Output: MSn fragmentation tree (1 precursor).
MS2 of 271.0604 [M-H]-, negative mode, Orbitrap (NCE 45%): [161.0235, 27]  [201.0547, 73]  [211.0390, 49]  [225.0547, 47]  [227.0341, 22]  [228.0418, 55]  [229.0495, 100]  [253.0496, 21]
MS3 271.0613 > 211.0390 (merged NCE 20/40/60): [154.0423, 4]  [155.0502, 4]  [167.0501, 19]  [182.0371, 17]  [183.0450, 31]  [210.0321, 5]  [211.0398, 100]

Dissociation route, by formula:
C15H11O5- -(C2H4O2)-> C13H7O3-
Which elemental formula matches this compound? C15H12O5. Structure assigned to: Protosappanin A. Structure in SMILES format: O=C1COc2cc(O)ccc2-c2cc(O)c(O)cc2C1.
